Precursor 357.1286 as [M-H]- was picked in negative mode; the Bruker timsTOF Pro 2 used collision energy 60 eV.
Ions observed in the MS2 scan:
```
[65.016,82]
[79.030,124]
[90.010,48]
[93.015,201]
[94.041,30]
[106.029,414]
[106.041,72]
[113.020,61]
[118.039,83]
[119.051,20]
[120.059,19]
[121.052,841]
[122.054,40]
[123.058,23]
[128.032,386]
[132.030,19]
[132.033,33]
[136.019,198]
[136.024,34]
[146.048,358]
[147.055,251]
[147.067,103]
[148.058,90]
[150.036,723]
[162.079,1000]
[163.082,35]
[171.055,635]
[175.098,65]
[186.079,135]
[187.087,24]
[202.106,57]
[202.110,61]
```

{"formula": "C17H16F2N6O", "groups": "lactam; benzene ring; pyrazole; pyrimidine; aryl fluoride", "smiles": "Cc1nc(NC2CC(=O)N(c3c(F)cccc3F)C2)c2cnn(C)c2n1", "name": "1-(2,6-difluorophenyl)-4-({1,6-dimethyl-1H-pyrazolo[3,4-d]pyrimidin-4-yl}amino)pyrrolidin-2-one"}
